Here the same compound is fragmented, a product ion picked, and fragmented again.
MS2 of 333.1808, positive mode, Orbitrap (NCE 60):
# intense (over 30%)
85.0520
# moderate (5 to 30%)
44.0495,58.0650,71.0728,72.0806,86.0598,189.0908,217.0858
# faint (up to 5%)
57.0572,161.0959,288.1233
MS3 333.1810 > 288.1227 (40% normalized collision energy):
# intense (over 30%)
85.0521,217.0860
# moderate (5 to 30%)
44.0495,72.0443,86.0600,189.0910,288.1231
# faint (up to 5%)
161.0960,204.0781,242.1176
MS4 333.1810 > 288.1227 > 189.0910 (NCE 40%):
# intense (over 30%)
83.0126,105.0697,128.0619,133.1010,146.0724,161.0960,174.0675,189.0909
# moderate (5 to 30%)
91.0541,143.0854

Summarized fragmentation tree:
C18H25N2O4+ -(C2H7N)-> C16H18NO4+ -(C4H5NO2)-> C12H13O2+
adduct	[M+H]+
formula	C18H24N2O4
smiles	Cc1c(C)c2ccc(OCC(=O)NCCN(C)C)c(C)c2oc1=O
